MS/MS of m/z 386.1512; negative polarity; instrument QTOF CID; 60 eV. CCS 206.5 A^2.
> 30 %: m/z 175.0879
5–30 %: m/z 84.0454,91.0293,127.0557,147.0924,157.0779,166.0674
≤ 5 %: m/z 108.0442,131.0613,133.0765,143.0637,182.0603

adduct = [M-H]-
neutral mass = 387.1583
precursor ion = C23H20N3O3-
fragments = 175.0879 C10H11N2O-, 166.0674 C12H8N-, 157.0779 C10H9N2-, 147.0924 C9H11N2-, 127.0557 C10H7-
formula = C23H21N3O3
rdbe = 15
groups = amide; lactam; benzene ring
smiles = N1(c2cccc(NC(=O)CNC(=O)c3ccc4ccccc4c3)c2)CCCC1=O
